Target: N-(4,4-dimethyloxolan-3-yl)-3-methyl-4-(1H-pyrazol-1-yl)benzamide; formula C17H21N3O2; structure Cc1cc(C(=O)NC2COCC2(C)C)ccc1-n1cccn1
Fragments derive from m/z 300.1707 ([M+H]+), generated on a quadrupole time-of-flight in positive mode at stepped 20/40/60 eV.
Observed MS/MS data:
89.0389[5]
130.0658[15]
142.0536[4]
156.0689[5]
157.0766[12]
184.0877[5]
185.0721[100]
300.1713[71]
Collision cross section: 174.7
